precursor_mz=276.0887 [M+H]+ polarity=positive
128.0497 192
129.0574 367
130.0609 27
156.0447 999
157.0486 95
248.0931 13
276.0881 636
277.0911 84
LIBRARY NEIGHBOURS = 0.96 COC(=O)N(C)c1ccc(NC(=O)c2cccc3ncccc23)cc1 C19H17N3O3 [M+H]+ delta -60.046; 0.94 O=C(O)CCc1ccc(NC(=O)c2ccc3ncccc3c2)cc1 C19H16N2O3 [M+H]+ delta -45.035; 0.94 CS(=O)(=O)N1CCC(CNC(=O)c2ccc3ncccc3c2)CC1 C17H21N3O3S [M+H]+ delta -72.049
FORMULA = C15H9N5O
RDBE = 14
GROUPS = benzene ring; pyridine
SMILES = c1ccc2c(-c3nc(-c4cnccn4)no3)ccnc2c1
INSTRUMENT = Bruker timsTOF Pro 2
COLLISION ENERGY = 20 eV
CCS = 164.9
